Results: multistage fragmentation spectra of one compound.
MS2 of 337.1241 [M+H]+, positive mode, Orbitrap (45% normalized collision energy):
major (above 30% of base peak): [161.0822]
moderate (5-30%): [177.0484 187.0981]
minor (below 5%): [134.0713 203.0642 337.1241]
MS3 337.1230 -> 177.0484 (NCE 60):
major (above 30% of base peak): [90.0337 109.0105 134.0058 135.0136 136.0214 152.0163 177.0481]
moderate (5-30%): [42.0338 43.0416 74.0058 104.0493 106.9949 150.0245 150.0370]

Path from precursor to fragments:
C17H17N6S+ -(C8H8N4)-> C9H9N2S+
{"formula": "C17H16N6S", "smiles": "c1ccc2c(N3CCN(c4nccn5nccc45)CC3)nsc2c1"}
